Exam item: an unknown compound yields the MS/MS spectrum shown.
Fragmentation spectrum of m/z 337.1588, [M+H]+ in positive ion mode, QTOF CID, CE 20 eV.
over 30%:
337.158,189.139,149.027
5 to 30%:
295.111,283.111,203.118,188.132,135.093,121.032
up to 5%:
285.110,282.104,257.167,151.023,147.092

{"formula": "C17H24N2O3S", "name": "1-[4-(cyclopropylmethyl)-1,2,3,4-tetrahydroquinoxalin-1-yl]-4-methanesulfonylbutan-1-one", "smiles": "CS(=O)(=O)CCCC(=O)N1CCN(CC2CC2)c2ccccc21"}
